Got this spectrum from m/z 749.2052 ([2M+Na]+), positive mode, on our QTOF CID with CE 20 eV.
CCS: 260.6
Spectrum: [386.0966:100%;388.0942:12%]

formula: C17H21N3O2S2
